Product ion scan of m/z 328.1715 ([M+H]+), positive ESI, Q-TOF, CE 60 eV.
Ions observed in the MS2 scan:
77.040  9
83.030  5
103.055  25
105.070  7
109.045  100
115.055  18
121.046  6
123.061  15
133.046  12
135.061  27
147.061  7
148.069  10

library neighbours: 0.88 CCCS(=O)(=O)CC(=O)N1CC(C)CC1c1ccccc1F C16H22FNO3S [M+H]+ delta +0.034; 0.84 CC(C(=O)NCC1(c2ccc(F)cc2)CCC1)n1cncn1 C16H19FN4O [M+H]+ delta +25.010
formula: C20H22FNO2
diagnostic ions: 109.045 = fluorobenzyl
smiles: O=C(C(O)Cc1ccccc1)N1CCC(c2ccc(F)cc2)CC1
